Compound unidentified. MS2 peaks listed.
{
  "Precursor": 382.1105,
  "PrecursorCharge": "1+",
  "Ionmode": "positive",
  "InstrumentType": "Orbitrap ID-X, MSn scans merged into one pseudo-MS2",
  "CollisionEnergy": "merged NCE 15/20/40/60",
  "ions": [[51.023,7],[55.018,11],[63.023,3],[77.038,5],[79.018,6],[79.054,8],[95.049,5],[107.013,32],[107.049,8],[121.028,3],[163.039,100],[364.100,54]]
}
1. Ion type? [M+H]+
2. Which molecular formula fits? C21H19NO4S
3. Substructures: amide; alcohol; benzene ring; thiophene
4. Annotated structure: O=C(NCC(O)c1ccc(-c2cccs2)cc1)c1cccc2c1OCCO2
